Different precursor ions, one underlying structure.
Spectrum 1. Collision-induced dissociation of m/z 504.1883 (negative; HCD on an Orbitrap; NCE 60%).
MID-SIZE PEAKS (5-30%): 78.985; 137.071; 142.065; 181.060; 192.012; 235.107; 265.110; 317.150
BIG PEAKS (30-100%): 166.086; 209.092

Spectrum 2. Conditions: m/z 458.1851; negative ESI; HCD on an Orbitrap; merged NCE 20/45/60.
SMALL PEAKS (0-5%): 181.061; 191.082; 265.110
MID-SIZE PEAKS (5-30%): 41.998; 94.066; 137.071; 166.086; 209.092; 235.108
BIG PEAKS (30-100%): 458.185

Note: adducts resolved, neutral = 459.1901 from 504.1883 as [M+HCOO]-, 459.1924 from 458.1851 as [M-H]-.
{"formula": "C24H30ClN3O4", "fragments": "from the [M-H]- precursor, 265.110 C14H18ClN2O-, 94.066 C6H8N-, 41.998 CNO-", "smiles": "CCOC(=O)c1c(C)[nH]c(C(=O)N2CCC(CC(=O)NCc3ccccc3Cl)CC2)c1C"}
